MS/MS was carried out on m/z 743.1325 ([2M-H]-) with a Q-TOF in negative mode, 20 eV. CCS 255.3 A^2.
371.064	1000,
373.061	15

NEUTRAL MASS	372.0704
FORMULA	C14H14F2N4O4S
